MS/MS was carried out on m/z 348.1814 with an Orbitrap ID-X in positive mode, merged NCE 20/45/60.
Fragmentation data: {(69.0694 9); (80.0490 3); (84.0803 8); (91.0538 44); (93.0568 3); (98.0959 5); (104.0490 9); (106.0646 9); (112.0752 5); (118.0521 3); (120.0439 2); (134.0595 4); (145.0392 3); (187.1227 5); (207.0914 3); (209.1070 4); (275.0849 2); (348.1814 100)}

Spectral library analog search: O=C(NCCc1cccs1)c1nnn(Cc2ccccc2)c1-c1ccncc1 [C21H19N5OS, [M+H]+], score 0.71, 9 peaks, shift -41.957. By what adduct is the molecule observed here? [M+H]+. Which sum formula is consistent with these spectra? C20H21N5O. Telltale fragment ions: 91.0538 = benzyl/tropylium; 84.0803 = tetrahydropyridinium (piperidine type). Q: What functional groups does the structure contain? amide; benzene ring; pyridine; piperidine. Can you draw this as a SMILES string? O=C(c1nnn(Cc2ccccc2)c1-c1ccncc1)N1CCCCC1.
